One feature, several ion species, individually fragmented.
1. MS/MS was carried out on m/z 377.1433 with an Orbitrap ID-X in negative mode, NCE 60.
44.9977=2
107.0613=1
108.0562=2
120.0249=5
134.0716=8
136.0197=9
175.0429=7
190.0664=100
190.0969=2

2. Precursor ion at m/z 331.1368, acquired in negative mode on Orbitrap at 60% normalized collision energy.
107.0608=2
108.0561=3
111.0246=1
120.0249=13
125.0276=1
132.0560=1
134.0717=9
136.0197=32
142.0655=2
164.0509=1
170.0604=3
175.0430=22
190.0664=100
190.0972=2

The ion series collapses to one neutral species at 332.1451 from 377.1433 as [M+HCOO]-, 332.1441 from 331.1368 as [M-H]-.
1. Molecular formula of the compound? C17H18F2N4O
2. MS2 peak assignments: from the [M+HCOO]- precursor, 120.0249 C7H3FN-
3. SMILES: Cc1ccc(N2CCCC(C(=O)Nc3ccc(F)cc3F)C2)nn1
4. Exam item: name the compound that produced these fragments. N-(2,4-difluorophenyl)-1-(6-methylpyridazin-3-yl)piperidine-3-carboxamide
